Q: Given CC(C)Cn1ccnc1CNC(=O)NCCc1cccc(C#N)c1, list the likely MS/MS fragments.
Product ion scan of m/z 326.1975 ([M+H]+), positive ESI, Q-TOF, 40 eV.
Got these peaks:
+ up to 5%: 83.0606 [C4H7N2+] / 110.0968
++ 5 to 30%: 81.0450 [C4H5N2+] / 95.0607 [C5H7N2+] / 96.0809 / 124.0506 [C5H6N3O+] / 180.1134 [C9H14N3O+]
+++ over 30%: 137.1078 [C8H13N2+]
